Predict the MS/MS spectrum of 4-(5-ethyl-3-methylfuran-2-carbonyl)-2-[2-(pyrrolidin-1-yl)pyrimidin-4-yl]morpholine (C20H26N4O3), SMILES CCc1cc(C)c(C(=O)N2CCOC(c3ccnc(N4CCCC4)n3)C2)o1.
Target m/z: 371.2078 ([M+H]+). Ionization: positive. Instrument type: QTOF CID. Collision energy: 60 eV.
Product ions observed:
big peaks [above 30% of base peak]: 137.060 [C8H9O2+] | mid-size peaks [5-30%]: 79.054 [C6H7+] / 122.037 / 150.067 [C7H8N3O+] / 180.102 [C10H14NO2+] / 192.113 [C10H14N3O+] | small peaks [below 5%]: 77.039 [C6H5+] / 81.070 [C6H9+] / 94.042 [C4H4N3+] / 108.056 [C5H6N3+] / 136.076 [C8H10NO+] / 190.098 [C10H12N3O+]
CCS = 193.8
